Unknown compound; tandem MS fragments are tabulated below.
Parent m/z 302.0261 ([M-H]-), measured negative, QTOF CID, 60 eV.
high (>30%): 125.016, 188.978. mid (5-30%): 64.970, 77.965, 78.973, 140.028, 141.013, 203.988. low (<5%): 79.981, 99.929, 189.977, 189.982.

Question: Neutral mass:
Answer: 303.0332
Question: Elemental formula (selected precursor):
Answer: C12H13ClNO4S-
Question: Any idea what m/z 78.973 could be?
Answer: HNO2S-
Question: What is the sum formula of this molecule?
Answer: C12H14ClNO4S
Question: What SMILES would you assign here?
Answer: Cc1c(Cl)cccc1S(=O)(=O)N1CCC(C(=O)O)C1
